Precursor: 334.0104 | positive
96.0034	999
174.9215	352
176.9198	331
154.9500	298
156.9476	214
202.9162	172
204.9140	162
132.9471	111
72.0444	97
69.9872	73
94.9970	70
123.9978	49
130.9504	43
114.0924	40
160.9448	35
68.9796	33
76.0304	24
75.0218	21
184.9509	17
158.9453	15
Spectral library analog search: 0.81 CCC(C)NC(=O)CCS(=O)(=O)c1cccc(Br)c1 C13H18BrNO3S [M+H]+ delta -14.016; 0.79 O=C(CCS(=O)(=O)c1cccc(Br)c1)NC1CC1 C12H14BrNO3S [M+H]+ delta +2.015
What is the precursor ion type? [M+H]+
Composition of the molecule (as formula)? C12H16BrNO3S
Give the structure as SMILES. N(C(=O)CCS(=O)(=O)c1cccc(Br)c1)C(C)C
Which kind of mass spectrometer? Bruker timsTOF Pro 2
CE: 60 eV
Collision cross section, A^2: 168.9
